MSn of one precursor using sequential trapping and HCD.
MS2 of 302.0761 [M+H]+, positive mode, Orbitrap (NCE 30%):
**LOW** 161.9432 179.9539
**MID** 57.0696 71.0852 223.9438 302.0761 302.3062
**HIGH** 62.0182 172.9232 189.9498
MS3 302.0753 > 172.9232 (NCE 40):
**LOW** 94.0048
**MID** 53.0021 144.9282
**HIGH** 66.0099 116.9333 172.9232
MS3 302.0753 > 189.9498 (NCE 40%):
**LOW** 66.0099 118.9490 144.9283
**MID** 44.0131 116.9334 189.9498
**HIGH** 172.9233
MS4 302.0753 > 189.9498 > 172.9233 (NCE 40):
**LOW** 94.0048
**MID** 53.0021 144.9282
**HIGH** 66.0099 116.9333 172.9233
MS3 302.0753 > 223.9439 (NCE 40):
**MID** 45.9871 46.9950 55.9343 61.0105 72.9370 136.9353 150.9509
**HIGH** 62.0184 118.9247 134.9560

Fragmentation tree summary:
C13H21BrNO2+ -(C8H19N)-> C5H2BrO2+
C13H21BrNO2+ -(C8H16)-> C5H5BrNO2+ -(H3N)-> C5H2BrO2+
Candidate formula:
C13H20BrNO2
Candidate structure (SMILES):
CC(C)CCCC(C)NC(=O)c1ccc(Br)o1
